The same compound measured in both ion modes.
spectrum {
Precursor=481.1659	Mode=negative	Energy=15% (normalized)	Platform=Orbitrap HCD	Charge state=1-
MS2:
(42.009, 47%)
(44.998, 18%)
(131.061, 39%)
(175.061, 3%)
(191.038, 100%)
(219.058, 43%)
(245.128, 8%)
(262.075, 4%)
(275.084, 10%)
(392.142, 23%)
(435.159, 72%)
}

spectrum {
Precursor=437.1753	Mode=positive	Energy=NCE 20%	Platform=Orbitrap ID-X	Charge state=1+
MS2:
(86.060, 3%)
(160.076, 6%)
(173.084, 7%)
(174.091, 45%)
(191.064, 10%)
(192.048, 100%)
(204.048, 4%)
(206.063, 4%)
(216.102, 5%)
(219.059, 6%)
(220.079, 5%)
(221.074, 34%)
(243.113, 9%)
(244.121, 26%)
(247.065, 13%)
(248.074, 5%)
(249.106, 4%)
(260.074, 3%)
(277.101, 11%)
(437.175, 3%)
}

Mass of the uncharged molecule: 436.1677 from 481.1659 as [M+HCOO]-, 436.1680 from 437.1753 as [M+H]+.
formula: C22H24N6O2S
fragments: from the [M+H]+ precursor, 277.101 C14H17N2O2S+; 247.065 C11H11N4OS+; 243.113 C14H15N2O2+; 174.091 C11H12NO+; 173.084 C11H11NO+
class: Organoheterocyclic compounds > Azoles > Tetrazoles
smiles: COc1ccc2c(CCNC(=O)C(C)Sc3nnnn3-c3cccc(C)c3)c[nH]c2c1
